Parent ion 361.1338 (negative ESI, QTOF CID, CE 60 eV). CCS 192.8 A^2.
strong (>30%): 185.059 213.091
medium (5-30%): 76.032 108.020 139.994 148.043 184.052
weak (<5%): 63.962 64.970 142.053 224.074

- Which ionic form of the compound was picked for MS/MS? [M-H]-
- Neutral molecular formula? C17H22N4O3S
- Translate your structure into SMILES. CCn1nccc1NC(=O)c1ccc(S(=O)(=O)N2CCCCC2)cc1
